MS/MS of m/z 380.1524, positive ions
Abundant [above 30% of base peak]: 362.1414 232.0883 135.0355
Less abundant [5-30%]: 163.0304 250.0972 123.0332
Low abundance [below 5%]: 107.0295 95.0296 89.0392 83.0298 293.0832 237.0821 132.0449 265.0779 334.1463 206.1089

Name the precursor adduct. [M+H]+. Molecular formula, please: C20H18FN5O2. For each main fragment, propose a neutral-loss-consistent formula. 362.1414 C20H17FN5O+; 232.0883 C12H11FN3O+. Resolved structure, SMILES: CCCc1nc(C(=O)Nc2cccc3c2C(=O)NC3)nn1-c1ccccc1F. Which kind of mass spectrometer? Bruker timsTOF Pro 2. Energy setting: 40 eV. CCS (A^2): 194.0.
